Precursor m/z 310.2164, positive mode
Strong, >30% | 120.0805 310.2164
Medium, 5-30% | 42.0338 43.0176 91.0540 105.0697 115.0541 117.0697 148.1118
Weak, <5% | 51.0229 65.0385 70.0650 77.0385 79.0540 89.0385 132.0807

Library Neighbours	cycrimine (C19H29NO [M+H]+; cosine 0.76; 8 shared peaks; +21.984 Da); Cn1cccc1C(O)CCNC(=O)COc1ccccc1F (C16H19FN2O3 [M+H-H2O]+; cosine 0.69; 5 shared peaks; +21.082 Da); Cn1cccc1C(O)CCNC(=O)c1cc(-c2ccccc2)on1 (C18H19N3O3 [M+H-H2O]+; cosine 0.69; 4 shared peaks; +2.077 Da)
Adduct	[M+H]+
Neutral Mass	309.2093
Formula	C21H27NO
Rdbe	9
Smiles	CC1C(c2ccccc2)N(C)C(c2ccccc2)C(C)C1(C)O
Instrument	Orbitrap ID-X, MSn scans merged into one pseudo-MS2
Collision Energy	NCE 20/40/45/60 merged
